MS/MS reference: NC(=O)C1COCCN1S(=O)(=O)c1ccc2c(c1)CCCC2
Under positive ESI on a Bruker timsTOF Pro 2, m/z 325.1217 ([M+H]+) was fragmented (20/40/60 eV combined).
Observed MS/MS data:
# over 30%
91.0545 [C7H7+],131.0857 [C10H11+],280.1007 [C14H18NO3S+]
# 5 to 30%
84.0443 [C4H6NO+],115.0544 [C9H7+],116.0624 [C9H8+],129.0702 [C10H9+],159.0920,179.0529 [C10H11OS+],195.0478 [C10H11O2S+],282.0996
# up to 5%
325.1210 [C15H21N2O4S+]
CCS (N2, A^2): 174.8
